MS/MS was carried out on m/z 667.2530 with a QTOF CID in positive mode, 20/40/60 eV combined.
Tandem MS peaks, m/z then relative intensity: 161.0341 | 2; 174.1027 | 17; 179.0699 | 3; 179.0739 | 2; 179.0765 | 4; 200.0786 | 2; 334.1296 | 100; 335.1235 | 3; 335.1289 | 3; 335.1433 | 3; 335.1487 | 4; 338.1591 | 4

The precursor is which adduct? [2M+H]+
Write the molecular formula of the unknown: C18H15N5O2
Precursor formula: C36H31N10O4+
Fragment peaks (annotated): 334.1296 C18H16N5O2+; 174.1027 C10H12N3+
Resolved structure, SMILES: Cc1cnc(-c2cccc(NC(=O)c3cc(-c4ccco4)[nH]n3)c2)[nH]1
What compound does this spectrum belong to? 5-(furan-2-yl)-N-[3-(5-methyl-1H-imidazol-2-yl)phenyl]-1H-pyrazole-3-carboxamide
